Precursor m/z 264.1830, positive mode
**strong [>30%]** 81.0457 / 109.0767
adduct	[M+H]+
candidate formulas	C10H22FN5O2 (-0.1 ppm), C12H26ClN3O (-2.7 ppm), C13H21N5O (+4.2 ppm), C10H25N5OS (-8.6 ppm); 7 CHNOPSFCl formulas within 10 ppm
formula	C13H21N5O
smiles	c1(NCc2cnn(CC)c2)nnc(CC(C)(C)C)o1
instrument	Bruker timsTOF Pro 2
collision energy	40 eV
